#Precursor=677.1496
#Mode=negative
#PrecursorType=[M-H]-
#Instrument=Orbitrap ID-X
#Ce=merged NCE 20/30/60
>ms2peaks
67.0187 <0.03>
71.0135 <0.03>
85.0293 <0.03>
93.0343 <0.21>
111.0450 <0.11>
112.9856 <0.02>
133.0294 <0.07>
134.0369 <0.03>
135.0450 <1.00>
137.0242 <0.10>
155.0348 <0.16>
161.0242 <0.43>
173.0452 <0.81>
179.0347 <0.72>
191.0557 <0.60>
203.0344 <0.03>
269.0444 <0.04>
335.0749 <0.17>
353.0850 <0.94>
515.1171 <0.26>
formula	C34H30O15
np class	Shikimates and Phenylpropanoids > Phenylpropanoids (C6-C3) > Cinnamic acids and derivatives
name	3,4,5-tricaffeoylquinic acid
smiles	O=C(C=Cc1ccc(O)c(O)c1)OC1CC(O)(C(=O)O)CC(OC(=O)C=Cc2ccc(O)c(O)c2)C1OC(=O)C=Cc1ccc(O)c(O)c1
reported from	Ipomoea batatas, Artemisia annua
